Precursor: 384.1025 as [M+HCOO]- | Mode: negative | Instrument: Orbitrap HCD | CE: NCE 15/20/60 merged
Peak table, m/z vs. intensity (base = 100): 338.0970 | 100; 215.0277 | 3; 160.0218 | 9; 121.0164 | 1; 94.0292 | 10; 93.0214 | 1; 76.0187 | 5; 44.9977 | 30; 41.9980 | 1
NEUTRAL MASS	339.1041
FORMULA	C18H17N3O2S
SMILES	CCOc1ccc(C(=O)NCc2cncc(-c3cccs3)c2)cn1
